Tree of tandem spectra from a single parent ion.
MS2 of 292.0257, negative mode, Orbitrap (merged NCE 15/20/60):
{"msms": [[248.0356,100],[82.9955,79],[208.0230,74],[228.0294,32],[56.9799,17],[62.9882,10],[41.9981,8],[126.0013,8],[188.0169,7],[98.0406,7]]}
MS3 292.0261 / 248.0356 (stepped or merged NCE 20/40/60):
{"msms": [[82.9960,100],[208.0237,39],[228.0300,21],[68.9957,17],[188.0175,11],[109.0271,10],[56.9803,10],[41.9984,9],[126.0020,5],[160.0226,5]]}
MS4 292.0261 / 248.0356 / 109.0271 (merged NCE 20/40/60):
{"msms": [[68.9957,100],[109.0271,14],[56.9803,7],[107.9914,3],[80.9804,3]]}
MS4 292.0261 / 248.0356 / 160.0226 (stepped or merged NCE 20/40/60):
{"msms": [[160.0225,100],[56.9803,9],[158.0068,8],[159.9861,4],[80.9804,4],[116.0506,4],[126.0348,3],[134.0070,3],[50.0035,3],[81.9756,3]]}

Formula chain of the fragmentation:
C11H9F3NO3S-, minus CO2 gives C10H9F3NOS-, minus C6H5NOS gives C4H4F3-
C11H9F3NO3S-, minus CO2 gives C10H9F3NOS-, minus CH3F3O gives C9H6NS-
1. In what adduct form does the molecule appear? [M-H]-
2. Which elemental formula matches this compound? C11H10F3NO3S
3. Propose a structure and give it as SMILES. O=C(c1cccs1)N1CCC(C(=O)O)(C(F)(F)F)C1
